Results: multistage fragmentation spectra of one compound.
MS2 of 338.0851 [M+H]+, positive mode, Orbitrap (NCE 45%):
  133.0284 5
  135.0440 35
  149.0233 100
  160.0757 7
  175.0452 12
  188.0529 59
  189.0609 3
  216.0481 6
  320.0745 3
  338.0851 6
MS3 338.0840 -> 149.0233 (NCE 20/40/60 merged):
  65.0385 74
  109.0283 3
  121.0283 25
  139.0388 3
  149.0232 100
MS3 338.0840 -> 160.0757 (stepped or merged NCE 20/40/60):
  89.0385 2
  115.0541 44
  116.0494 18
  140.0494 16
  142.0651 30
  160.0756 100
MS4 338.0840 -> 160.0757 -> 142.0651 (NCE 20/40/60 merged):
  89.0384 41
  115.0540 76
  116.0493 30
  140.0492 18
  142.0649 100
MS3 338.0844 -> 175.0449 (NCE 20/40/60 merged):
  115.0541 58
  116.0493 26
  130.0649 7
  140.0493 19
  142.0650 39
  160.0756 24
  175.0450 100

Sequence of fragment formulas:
C19H16NO3S+ -(C11H11NS)-> C8H5O3+
C19H16NO3S+ -(C9H7O3)-> C10H9NS+
1. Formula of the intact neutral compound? C19H15NO3S
2. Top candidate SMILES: Cc1cc(SCC(=O)c2ccc3c(c2)OCO3)nc2ccccc12
